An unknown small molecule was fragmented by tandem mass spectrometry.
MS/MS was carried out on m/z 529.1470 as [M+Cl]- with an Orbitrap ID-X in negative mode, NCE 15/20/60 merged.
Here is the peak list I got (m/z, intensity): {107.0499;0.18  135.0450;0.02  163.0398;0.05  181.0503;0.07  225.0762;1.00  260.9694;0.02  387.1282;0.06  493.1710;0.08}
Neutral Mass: 494.1788
Fragments: 493.1710 C24H29O11-; 225.0762 C11H13O5-; 107.0499 C7H7O-
Neutral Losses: ClH (hydrogen chloride) to 493.1710
Formula: C24H30O11
Groups: ester, phenol, alcohol, glycoside, benzene ring
Smiles: OC(C)C(O)(Cc1ccc(O)cc1)C(=O)OCc1ccc(OC2OC(CO)C(O)C(O)C2O)cc1
